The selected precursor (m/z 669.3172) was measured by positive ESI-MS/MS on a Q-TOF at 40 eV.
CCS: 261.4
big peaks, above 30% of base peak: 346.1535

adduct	[2M+Na]+
formula	C19H21N3O2
precursor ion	C38H42N6NaO4+
fragments	346.1535 C19H21N3NaO2+
